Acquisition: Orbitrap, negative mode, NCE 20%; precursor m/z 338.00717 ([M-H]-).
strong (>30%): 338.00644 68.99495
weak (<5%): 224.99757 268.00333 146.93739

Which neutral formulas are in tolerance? C8H11ClFN7OS2 (+1.6 ppm), C9H7F2N3O9 (-1.7 ppm), C13H7F6NOS (-2.4 ppm); 57 CHNOPSFCl formulas within 5 ppm. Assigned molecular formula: C13H7F6NOS. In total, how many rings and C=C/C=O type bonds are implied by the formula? 8. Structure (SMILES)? O=C(Nc1ccc(-c2ccccc2C(F)(F)F)s1)C(F)(F)F.
